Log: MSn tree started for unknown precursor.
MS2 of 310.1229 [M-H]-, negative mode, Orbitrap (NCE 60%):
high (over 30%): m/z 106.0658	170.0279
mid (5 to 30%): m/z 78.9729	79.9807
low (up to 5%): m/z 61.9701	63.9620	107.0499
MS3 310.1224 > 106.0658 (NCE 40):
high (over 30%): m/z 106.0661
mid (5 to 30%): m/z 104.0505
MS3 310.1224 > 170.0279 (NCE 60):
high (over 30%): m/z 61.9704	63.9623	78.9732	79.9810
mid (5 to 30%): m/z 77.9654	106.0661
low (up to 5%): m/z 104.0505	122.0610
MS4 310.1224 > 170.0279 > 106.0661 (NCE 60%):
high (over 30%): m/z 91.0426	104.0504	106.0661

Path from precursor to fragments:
C14H20N3O3S- -(C7H12N2O)-> C7H8NO2S-
FORMULA: C14H21N3O3S
CLASS: Benzene and substituted derivatives / Benzenesulfonamides
NAME: tolazamide
SMILES: Cc1ccc(S(=O)(=O)NC(=O)NN2CCCCCC2)cc1
